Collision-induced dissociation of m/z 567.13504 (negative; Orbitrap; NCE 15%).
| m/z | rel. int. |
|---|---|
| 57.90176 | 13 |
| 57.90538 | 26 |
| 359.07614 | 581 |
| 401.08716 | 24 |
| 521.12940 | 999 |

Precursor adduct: [M+HCOO]-. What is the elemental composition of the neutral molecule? C24H26O13. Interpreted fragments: 521.12940 C24H25O13-; 359.07614 C18H15O8-. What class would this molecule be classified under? Isoflavonoids. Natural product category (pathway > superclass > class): Shikimates and Phenylpropanoids; Isoflavonoids. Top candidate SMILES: Oc1cc(-c2coc3cc(OC4OC(CO)C(O)C(O)C4O)c(OC)c(O)c3c2=O)cc(OC)c1OC. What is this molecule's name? Iridin. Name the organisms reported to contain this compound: Iris domestica, Iris tectorum, Iris pseudopumila, Iris pseudacorus and others.
